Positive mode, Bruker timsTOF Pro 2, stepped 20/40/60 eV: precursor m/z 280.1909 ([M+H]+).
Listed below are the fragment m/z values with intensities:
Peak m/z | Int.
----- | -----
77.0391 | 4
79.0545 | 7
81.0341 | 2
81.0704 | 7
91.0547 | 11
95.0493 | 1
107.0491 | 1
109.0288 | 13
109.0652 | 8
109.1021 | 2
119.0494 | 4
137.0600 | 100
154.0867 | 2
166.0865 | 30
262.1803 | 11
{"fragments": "262.1803 C16H24NO2+, 166.0865 C9H12NO2+, 137.0600 C8H9O2+, 109.0652 C7H9O+, 109.0288 C6H5O2+, 91.0547 C7H7+, 81.0704 C6H9+, 79.0545 C6H7+", "formula": "C16H25NO3", "rdbe": "5", "groups": "amide; alcohol; furan", "smiles": "CC(C)c1ccoc1C(=O)NCC1(O)CCCC1(C)C"}
